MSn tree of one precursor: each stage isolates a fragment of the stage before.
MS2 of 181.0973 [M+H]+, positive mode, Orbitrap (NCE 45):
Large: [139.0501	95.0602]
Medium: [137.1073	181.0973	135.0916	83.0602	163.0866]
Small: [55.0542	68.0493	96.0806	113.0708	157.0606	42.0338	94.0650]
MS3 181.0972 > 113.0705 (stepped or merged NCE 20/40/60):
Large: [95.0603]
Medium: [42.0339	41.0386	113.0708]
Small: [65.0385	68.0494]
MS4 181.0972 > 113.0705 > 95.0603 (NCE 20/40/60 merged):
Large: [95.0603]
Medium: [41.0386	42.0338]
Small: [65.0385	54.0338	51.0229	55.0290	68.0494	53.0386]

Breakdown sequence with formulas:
C9H13N2O2+ -(C4H4O)-> C5H9N2O+ -(H2O)-> C5H7N2+
Formula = C9H12N2O2
Smiles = Cn1nc2c(c1C(=O)O)CCCC2
